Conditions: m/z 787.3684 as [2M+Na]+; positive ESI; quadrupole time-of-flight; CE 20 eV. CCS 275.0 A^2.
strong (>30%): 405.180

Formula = C22H26N2O4
Fragments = 405.180 C22H26N2NaO4+
